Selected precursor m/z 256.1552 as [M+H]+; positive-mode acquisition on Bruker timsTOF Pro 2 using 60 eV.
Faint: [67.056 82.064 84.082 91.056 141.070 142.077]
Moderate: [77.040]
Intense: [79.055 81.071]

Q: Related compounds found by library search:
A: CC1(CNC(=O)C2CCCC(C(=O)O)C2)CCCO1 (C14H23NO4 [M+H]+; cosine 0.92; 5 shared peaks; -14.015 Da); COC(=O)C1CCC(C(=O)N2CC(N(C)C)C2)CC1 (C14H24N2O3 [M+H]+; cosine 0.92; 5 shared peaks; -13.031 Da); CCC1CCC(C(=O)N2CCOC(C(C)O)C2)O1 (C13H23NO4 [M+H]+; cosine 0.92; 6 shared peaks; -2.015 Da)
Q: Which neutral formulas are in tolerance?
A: C13H21NO4 (+3.4 ppm), C11H18FN5O (-6.3 ppm), C7H22N5O3P (+7.4 ppm), C14H22FNS (+8.7 ppm); 9 CHNOPSFCl formulas within 10 ppm
Q: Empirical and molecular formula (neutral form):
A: C13H21NO4
Q: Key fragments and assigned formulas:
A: 81.071 C6H9+; 79.055 C6H7+; 77.040 C6H5+
Q: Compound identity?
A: 3-({[1-(hydroxymethyl)cyclopropyl]methyl}carbamoyl)cyclohexane-1-carboxylic acid
Q: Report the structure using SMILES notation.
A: O=C(O)C1CCCC(C(=O)NCC2(CO)CC2)C1
